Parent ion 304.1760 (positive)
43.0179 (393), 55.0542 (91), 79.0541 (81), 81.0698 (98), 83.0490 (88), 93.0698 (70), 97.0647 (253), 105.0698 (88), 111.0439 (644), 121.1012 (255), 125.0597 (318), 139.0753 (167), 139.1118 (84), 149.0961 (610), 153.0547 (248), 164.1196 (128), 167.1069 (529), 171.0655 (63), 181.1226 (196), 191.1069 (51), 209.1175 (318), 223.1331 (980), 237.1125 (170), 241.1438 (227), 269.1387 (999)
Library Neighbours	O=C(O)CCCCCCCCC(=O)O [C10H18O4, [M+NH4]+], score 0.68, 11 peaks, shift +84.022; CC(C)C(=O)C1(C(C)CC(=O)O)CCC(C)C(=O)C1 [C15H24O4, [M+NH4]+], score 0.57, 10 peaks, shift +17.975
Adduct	[M+NH4]+
Formula	C14H22O6
Name	methyl 2-ethyl-4-[(3R,4R,5S)-5-hydroxy-4,5-dimethyl-2-oxooxolan-3-yl]-2-methyl-3-oxobutanoate
Smiles	CCC(C)(C(=O)CC1C(=O)OC(C)(O)C1C)C(=O)OC
Reported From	Curvularia spicifera
Instrument	Orbitrap ID-X, MSn scans merged into one pseudo-MS2
Collision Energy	stepped or merged NCE 15/20/40/60
